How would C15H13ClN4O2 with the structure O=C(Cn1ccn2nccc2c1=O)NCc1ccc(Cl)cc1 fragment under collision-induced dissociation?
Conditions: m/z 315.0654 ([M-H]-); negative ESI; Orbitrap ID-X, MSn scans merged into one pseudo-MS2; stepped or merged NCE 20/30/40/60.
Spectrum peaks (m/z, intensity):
s (30-100%):
134.036 [C6H4N3O-]
m (5-30%):
54.035 [C3H4N-] 64.019 65.014 65.998 67.030 105.033 [C5H3N3-] 108.033 148.052 [C7H6N3O-] 315.066 [C15H12ClN4O2-]
w (0-5%):
91.030 106.041 [C5H4N3-] 121.041 133.028 166.006 [C8H5ClNO-]
